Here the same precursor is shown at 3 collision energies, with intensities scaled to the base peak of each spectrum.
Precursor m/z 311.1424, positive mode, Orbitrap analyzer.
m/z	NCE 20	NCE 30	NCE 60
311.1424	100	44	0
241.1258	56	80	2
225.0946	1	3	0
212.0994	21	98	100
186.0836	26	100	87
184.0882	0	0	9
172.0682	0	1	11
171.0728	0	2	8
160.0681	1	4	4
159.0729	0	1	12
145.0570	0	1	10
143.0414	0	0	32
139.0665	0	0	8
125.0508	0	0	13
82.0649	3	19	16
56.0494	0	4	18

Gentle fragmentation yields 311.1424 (C13H17F2N6O+) as the main ion, while stronger fragmentation makes 212.0994 (C10H12F2N3+) the main ion.
What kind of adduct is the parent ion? [M+H]+. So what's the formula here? C13H16F2N6O. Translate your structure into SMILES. Cc1nc(C(F)F)cc(N2CCN(Cc3ncon3)CC2)n1.
